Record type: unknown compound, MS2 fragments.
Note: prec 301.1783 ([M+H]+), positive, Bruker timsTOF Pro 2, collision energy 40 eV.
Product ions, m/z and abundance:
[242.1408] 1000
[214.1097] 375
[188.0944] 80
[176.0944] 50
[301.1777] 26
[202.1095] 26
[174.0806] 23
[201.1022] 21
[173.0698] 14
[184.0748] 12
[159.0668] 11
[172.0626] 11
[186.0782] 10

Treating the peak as [M+H]+ leaves a neutral of 301.1783 - 1.0073 = 300.1710 Da.
How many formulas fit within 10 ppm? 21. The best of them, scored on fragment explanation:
C12H21FN6O2 +0.1 ppm, 96%
C13H25N4O2P -1.6 ppm, 96%
C15H20N6O +3.9 ppm, 100%
Best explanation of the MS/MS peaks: C15H20N6O (+3.9 ppm, RDBE 9).
MS2 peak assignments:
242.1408 C13H16N5+, loss of C2H5NO
214.1097 C11H12N5+, loss of C4H9NO
188.0944 C9H10N5+, loss of C6H11NO
176.0944 C8H10N5+, loss of C7H11NO
Structure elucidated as NC(=O)CC1CCCCN1c1ncnc2c1ncn2C1CC1; its formula is C15H20N6O.
